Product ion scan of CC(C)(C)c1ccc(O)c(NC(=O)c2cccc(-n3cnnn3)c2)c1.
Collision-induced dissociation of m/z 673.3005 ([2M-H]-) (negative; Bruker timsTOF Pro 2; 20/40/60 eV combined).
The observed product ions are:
m/z 117.045 = 2; 190.088 = 3 C11H12NO2-; 274.100 = 3; 290.131 = 27; 308.141 = 20; 336.148 = 100 C18H18N5O2-.
Collision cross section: 254.6
